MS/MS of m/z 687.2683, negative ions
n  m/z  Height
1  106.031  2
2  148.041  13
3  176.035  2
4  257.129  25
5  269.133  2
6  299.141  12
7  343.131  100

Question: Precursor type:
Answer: [2M-H]-
Question: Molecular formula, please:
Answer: C18H20N2O5
Question: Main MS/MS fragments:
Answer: 343.131 C18H19N2O5-, 257.129 C15H17N2O2-, 148.041 C8H6NO2-
Question: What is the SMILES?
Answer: O=C1COc2cc(C(=O)N3C(C(=O)O)CC4CCCCC43)ccc2N1
Question: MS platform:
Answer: Bruker timsTOF Pro 2
Question: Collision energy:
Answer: 20/40/60 eV combined
Question: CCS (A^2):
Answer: 251.3
